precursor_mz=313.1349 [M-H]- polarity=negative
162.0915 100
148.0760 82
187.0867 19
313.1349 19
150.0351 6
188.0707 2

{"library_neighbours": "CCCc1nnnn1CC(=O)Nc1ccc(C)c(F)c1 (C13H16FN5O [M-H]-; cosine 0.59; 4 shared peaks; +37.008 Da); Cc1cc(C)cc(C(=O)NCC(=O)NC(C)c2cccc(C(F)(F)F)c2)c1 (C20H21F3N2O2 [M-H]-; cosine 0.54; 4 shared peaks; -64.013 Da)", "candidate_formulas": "C13H20ClFN6 (-0.1 ppm), C11H16F2N8O (+2.1 ppm), C18H19FN2O2 (-2.8 ppm), C19H23O2P (-4.4 ppm), C11H19FN8S (-5.0 ppm); 22 CHNOPSFCl formulas within 5 ppm", "formula": "C18H19FN2O2", "fragments": "187.0867 C11H11N2O-, 162.0915 C10H12NO-, 148.0760 C9H10NO-", "smiles": "O=C(COc1ccnc2c1CCCC2)NCc1ccccc1F", "instrument": "Orbitrap ID-X", "collision_energy": "NCE 30"}
